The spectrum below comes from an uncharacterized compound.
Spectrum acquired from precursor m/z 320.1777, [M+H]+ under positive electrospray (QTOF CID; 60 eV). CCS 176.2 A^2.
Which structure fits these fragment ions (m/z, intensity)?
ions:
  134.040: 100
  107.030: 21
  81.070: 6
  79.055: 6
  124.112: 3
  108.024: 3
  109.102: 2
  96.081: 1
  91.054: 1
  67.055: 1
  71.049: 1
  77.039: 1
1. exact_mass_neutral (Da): 319.1696
2. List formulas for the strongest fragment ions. 134.040 C8H5FN+; 107.030 C7H4F+; 81.070 C6H9+
3. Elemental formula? C17H22FN3O2
4. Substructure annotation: nitrile; urea; benzene ring; aryl fluoride
5. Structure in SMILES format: N#Cc1ccc(F)c(CNC(=O)NCCCC2CCCCO2)c1
